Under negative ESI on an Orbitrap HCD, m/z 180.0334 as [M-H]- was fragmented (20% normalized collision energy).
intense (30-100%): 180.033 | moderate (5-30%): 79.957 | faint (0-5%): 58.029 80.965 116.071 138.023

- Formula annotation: C5H11NO4S
- Structure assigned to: Acamprosate
- SMILES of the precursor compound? CC(=O)NCCCS(=O)(=O)O
